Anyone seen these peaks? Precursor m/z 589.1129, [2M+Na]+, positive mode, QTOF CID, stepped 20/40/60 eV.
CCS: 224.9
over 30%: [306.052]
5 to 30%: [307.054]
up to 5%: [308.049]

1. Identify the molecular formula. C13H14ClNO4
